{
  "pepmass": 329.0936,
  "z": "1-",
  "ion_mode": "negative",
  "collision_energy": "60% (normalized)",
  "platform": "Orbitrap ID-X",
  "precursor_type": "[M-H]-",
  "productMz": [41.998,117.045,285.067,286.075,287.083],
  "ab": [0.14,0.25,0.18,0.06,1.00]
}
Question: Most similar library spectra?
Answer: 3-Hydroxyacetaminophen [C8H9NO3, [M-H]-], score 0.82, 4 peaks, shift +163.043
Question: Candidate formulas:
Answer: C20H14N2O3 (+1.3 ppm), C15H17F3N2OS (-1.5 ppm), C10H12F2N8O3 (+2.5 ppm), C17H21ClF2S (-3.6 ppm), C16H18F3O2P (+3.7 ppm); 39 CHNOPSFCl formulas within 5 ppm
Question: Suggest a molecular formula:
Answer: C20H14N2O3
Question: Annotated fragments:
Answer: 287.083 C18H11N2O2-; 286.075 C18H10N2O2-; 285.067 C18H9N2O2-; 117.045 C7H5N2-; 41.998 CNO-
Question: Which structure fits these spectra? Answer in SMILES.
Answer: c12cc(NC(C)=O)ccc1C(=O)N(c1ccc3ccccc3c1)C2=O
